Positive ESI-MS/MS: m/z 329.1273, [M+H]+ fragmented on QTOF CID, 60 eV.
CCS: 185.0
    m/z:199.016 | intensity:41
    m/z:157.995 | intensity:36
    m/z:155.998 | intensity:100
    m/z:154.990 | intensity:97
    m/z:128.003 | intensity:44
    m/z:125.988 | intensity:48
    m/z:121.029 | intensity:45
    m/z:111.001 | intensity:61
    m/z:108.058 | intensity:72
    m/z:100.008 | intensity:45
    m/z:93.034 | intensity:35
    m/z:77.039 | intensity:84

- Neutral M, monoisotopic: 328.1190
- Elemental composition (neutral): C15H21ClN2O4
- Signature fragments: 77.039 = phenyl
- Can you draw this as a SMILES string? COc1cc(C(=O)N2CCN(CCO)CC2)cc(Cl)c1OC
- Structure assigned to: 2-[4-(3-chloro-4,5-dimethoxybenzoyl)piperazin-1-yl]ethan-1-ol
